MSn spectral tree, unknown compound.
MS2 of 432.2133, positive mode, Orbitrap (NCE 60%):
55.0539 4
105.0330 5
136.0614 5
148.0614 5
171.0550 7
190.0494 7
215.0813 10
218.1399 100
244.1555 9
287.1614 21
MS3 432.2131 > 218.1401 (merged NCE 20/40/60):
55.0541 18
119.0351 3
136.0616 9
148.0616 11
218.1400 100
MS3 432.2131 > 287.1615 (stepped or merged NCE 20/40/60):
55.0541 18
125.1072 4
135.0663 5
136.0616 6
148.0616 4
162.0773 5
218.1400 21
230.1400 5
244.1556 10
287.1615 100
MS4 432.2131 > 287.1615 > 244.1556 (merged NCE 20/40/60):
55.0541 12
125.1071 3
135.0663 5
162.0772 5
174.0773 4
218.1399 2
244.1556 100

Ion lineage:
C23H26N7O2+ -(C12H10N2O2)-> C11H16N5+
C23H26N7O2+ -(C9H7NO)-> C14H19N6O+ -(CHNO)-> C13H18N5+
adduct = [M+H]+
formula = C23H25N7O2
smiles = O=C(NCCn1ncc2c(N3CCCCCC3)ncnc21)c1cc(-c2ccccc2)on1
